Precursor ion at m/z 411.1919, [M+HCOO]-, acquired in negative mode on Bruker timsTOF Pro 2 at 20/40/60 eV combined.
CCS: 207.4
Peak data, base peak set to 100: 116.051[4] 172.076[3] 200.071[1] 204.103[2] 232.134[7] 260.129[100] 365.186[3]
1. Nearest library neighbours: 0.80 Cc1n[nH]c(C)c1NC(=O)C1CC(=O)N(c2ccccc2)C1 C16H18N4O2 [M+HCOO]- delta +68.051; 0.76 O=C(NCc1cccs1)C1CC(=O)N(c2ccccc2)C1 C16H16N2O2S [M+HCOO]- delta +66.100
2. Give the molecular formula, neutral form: C22H26N2O3
3. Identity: 5-oxo-1-phenyl-N-({4-[(propan-2-yloxy)methyl]phenyl}methyl)pyrrolidine-3-carboxamide
4. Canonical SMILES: CC(C)OCc1ccc(CNC(=O)C2CC(=O)N(c3ccccc3)C2)cc1
